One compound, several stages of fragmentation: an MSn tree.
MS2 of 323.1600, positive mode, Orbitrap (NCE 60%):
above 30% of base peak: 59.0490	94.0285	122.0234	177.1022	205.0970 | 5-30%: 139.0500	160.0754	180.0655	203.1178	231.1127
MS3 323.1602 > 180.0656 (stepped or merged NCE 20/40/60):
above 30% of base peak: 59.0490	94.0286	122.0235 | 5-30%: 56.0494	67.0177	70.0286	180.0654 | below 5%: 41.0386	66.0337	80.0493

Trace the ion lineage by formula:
C16H23N2O5+ -(C7H13NO2)-> C9H10NO3+
ADDUCT	[M+H]+
FORMULA	C16H22N2O5
SMILES	COCCOc1cc(C(=O)NC2(C(=O)OC)CCCC2)ccn1
